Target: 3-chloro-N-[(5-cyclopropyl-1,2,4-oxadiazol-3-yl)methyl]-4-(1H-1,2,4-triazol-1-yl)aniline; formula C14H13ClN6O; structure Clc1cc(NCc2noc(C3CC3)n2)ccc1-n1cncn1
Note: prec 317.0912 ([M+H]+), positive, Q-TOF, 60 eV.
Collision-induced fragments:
n	mz	RelativeIntensity (%)
1	102.034	26
2	105.045	22
3	117.045	54
4	118.053	41
5	129.045	23
6	132.056	30
7	144.056	63
8	145.064	53
9	152.014	100
10	180.033	31
11	207.044	23
CCS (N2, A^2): 182.4
